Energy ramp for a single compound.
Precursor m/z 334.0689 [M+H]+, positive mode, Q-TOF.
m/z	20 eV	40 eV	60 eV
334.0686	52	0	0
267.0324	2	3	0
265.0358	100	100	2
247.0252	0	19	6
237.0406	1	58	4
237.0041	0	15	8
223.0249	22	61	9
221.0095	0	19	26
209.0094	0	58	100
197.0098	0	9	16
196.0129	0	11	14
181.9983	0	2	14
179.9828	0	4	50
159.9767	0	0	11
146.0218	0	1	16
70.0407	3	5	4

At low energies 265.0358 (C10H9ClF3N2O+) dominates the spectrum; 209.0094 (C7H5ClF3N2+) does so at high energies.
Can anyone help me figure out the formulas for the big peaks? 265.0358 C10H9ClF3N2O+; 247.0252 C10H7ClF3N2+; 237.0406 C9H9ClF3N2+; 237.0041 C8H5ClF3N2O+; 223.0249 C8H7ClF3N2+; 221.0095 C8H5ClF3N2+; 209.0094 C7H5ClF3N2+; 197.0098 C6H5ClF3N2+. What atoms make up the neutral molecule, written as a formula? C12H11ClF3N5O. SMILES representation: FC(F)(F)c1cnc(N2CCOCC2c2nc[nH]n2)c(Cl)c1.
